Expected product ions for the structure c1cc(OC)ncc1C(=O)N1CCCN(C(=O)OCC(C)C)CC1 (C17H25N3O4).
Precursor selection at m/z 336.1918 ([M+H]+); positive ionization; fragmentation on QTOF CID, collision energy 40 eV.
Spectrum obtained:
s [> 30 %]: 136.040 [C7H6NO2+]
m [5–30 %]: 95.013 [C5H3O2+], 108.045 [C6H6NO+]
